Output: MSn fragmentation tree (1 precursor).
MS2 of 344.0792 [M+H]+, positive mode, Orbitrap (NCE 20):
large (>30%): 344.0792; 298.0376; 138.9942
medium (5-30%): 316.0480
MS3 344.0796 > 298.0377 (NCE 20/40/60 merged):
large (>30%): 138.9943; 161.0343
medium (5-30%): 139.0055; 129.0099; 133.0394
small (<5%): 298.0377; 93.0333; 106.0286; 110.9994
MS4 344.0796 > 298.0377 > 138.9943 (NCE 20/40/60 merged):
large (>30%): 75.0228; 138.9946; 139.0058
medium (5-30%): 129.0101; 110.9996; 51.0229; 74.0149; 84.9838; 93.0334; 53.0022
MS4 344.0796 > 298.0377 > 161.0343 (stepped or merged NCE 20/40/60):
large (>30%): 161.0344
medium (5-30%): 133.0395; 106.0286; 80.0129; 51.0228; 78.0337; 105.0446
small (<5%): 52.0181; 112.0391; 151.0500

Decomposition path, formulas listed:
C17H15ClN3O3+ -(C2H6O)-> C15H9ClN3O2+ -(C8H5N3O)-> C7H4ClO+
C17H15ClN3O3+ -(C2H6O)-> C15H9ClN3O2+ -(C7H4ClN)-> C8H5N2O2+
Which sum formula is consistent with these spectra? C17H14ClN3O3. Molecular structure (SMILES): CCOC(=O)c1cnn2ccc(NC(=O)c3ccccc3Cl)cc12.
